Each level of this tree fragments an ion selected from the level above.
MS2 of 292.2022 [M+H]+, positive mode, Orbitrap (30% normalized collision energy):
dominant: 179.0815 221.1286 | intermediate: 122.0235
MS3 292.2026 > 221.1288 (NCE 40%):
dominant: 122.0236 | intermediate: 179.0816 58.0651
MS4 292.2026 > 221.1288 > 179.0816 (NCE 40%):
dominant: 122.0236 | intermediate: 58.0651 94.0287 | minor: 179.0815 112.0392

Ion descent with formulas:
C16H26N3O2+ -(C4H9N)-> C12H17N2O2+ -(C3H6)-> C9H11N2O2+
What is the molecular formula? C16H25N3O2. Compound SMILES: CC(C)Oc1ccc(C(=O)NCC(C)N(C)C2CC2)cn1.
